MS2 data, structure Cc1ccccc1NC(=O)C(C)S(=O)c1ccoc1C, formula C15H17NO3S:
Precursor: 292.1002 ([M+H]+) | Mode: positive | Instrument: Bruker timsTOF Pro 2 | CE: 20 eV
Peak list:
Small (below 5%) at m/z 129.0013 [C5H5O2S+], 166.0306, 196.0797.
Medium (5-30%) at m/z 77.0054 [C2H5OS+], 97.0278, 107.0744 [C7H9N+], 108.0819 [C7H10N+], 134.0970 [C9H12N+], 138.0386, 166.0690 [C9H12NS+], 194.0651 [C10H12NOS+], 210.0581 [C10H12NO2S+], 218.0255.
Large (above 30% of base peak) at m/z 106.0662 [C7H8N+], 113.0065 [C5H5OS+], 134.0606 [C8H8NO+], 162.0923 [C10H12NO+], 163.0994 [C10H13NO+], 180.1030.
Ion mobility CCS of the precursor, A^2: 161.5
